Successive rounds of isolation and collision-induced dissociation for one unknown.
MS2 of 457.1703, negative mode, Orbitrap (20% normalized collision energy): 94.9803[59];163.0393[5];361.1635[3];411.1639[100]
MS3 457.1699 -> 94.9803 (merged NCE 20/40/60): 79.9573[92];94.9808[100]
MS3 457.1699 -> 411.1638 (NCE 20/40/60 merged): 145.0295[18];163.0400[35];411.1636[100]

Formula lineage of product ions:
C21H29O11- -(CH2O2)-> C20H27O9-
1. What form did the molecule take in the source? [M+HCOO]-
2. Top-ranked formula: C20H28O9
3. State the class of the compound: Fatty acyl glycosides
4. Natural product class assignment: Shikimates and Phenylpropanoids / Phenylpropanoids (C6-C3)
5. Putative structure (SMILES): CC(CC(C)OC1OC(CO)C(O)C(O)C1O)OC(=O)C=Cc1ccc(O)cc1
6. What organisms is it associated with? Vaccinium myrtillus
